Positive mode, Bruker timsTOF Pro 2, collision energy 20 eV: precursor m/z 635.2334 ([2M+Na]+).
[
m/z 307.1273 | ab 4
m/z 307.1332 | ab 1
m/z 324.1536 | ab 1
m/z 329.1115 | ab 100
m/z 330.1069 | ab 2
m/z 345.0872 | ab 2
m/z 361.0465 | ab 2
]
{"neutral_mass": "306.1216", "formula": "C15H18N2O5", "fragments": "329.1115 C15H18N2NaO5+"}
